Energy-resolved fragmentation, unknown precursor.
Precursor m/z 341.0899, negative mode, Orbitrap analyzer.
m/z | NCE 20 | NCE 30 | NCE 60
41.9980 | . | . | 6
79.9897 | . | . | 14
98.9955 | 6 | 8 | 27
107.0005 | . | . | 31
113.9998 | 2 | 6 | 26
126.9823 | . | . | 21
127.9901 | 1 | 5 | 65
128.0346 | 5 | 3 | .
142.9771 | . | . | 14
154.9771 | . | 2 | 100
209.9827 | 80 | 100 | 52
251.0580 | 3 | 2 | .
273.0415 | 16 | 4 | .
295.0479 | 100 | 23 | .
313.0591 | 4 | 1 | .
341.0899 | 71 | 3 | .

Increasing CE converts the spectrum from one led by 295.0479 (C13H12ClN2O4-) to one led by 154.9771 (C6H2ClNO2-).
Ion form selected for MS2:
[M-H]-
Propose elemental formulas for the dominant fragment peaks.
295.0479 C13H12ClN2O4-; 273.0415 C14H10ClN2O2-; 209.9827 C8H3ClN2O3-; 154.9771 C6H2ClNO2-; 127.9901 C5H3ClNO-; 126.9823 C5H2ClNO-
Molecular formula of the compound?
C15H19ClN2O5
Annotated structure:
CCOC(=O)CNC(=O)c1cnc(OC2CCOCC2)c(Cl)c1
